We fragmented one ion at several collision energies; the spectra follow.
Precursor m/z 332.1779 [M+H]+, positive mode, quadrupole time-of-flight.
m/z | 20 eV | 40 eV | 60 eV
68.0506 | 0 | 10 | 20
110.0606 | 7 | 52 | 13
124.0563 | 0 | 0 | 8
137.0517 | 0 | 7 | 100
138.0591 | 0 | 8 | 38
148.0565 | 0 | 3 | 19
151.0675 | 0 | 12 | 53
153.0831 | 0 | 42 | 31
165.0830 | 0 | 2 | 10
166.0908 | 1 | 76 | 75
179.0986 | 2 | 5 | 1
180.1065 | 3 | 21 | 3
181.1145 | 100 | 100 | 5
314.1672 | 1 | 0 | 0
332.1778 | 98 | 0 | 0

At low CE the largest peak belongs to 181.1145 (C10H14FN2+); by high CE, 137.0517 (C7H6FN2+) is largest.
Fragments: 181.1145 C10H14FN2+, 180.1065 C10H13FN2+, 166.0908 C9H11FN2+, 153.0831 C8H10FN2+, 151.0675 C8H8FN2+, 148.0565 C9H7FN+, 138.0591 C7H7FN2+, 137.0517 C7H6FN2+
Formula: C18H22FN3O2
Smiles: N1(C(=O)CCc2c(C)noc2C)CCCN(C)c2ccc(F)cc21
